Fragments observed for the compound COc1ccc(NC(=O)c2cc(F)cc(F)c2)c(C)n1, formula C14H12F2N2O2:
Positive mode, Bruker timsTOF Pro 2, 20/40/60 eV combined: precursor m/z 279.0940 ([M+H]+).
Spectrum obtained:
279.0949 (100, C14H13F2N2O2+), 141.0160 (48, C7H3F2O+), 113.0202 (28, C6H3F2+), 123.0560 (13), 247.0683 (5, C13H9F2N2O+), 122.0605 (4, C7H8NO+), 264.0713 (3, C13H10F2N2O2+), 96.0450 (3), 95.0610 (3)
